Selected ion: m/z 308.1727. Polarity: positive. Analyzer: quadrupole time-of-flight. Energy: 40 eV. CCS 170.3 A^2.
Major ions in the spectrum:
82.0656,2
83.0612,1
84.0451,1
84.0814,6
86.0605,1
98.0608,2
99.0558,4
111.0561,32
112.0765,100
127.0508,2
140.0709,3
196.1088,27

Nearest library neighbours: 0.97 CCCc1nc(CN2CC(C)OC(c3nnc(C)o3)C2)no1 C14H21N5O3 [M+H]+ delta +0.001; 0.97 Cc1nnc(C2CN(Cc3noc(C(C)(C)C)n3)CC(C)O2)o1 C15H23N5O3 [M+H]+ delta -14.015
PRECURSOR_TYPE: [M+H]+
Uncharged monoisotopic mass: 307.1644
Formula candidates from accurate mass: C11H22FN5O4 (-0.5 ppm), C14H21N5O3 (+3.2 ppm), C14H21F4N3 (-5.7 ppm); 16 CHNOPSFCl formulas within 10 ppm
Write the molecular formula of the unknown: C14H21N5O3
Which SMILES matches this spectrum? Cc1nnc(C2CN(Cc3noc(C(C)C)n3)CC(C)O2)o1
